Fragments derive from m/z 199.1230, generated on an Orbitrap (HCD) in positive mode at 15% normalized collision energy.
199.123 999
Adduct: [M+H]+
Candidate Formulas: C13H14N2 (+0.1 ppm)
Formula: C13H14N2
